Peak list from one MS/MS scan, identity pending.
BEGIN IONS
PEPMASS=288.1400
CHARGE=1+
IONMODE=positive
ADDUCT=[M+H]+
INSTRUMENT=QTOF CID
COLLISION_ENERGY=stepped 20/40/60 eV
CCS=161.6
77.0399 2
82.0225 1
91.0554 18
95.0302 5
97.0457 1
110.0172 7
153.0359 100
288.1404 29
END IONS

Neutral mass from [M+H]+: 288.1400 - 1.0073 = 287.1327 Da.
Mass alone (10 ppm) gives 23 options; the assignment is C17H18FNO2, error +2.0 ppm, RDBE 9.
Product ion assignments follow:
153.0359 C8H6FO2+, loss of C9H13N
110.0172 C6H3FO+, loss of C11H16NO
95.0302 C6H4F+, loss of C11H15NO2
Which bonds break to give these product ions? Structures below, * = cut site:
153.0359 *C(=O)c1ccc(OC)cc1F
110.0172 *Oc1ccc(*)c(F)c1
95.0302 *c1ccc(*)c(F)c1
All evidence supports C17H18FNO2 with the connectivity c1(CCCNC(=O)c2ccc(OC)cc2F)ccccc1.
